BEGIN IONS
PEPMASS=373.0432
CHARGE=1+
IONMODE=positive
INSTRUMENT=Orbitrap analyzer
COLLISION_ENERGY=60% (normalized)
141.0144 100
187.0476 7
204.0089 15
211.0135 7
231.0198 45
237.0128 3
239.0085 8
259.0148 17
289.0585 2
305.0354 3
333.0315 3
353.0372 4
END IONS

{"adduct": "[M+H]+", "precursor_ion": "C16H10F5N2OS+", "formula": "C16H9F5N2OS", "rdbe": "11", "groups": "ketone, aniline nitrogen, benzene ring, pyridine, thiophene, trifluoromethyl, aryl fluoride", "smiles": "FC(F)(F)c1cc(C)c2c(N)c(C(=O)c3ccc(F)cc3F)sc2n1"}
